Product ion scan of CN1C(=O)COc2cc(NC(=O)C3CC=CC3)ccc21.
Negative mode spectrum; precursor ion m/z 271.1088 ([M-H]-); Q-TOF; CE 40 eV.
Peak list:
108.0466; 0.11 <C6H6NO-> | 120.0458; 0.24 <C7H6NO->
133.0436; 0.03 | 135.0566; 1.00 <C7H7N2O->
147.0324; 0.27 <C8H5NO2-> | 159.0194; 0.07 <C8H3N2O2->
161.0362; 0.80 <C8H5N2O2-> | 162.0433; 0.56 <C8H6N2O2->
163.0518; 0.08 <C8H7N2O2-> | 174.0168; 0.02
177.0684; 0.04 <C9H9N2O2-> | 189.0309; 0.77 <C9H5N2O3->
229.0975; 0.28 <C13H13N2O2-> | 271.1073; 0.07 <C15H15N2O3->
CCS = 168.4
